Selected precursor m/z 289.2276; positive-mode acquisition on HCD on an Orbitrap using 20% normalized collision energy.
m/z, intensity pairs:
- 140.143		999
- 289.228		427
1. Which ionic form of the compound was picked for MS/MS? [M+H]+
2. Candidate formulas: C18H28N2O (+0.6 ppm), C15H29FN2O2 (-3.4 ppm)
3. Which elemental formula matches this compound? C18H28N2O
4. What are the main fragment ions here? 140.143 C9H18N+
5. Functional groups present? amide; tertiary amine; benzene ring; piperidine
6. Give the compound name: Levobupivacaine
7. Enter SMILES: CCCCN1CCCCC1C(=O)Nc1c(C)cccc1C
